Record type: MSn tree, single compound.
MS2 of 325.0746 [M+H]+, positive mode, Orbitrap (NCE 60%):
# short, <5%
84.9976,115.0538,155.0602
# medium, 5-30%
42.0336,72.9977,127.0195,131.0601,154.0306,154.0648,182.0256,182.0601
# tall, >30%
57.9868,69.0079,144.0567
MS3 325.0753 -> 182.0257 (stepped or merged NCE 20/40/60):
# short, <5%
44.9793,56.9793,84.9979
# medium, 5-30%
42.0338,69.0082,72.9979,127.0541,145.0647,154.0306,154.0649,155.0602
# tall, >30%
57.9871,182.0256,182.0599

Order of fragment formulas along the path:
C16H13N4O2S+ -(C10H7O)-> C6H6N4OS+
Question: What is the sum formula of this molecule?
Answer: C16H12N4O2S
Question: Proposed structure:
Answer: Cc1nnc2sc(COc3ccc4ccccc4c3)nn2c1=O
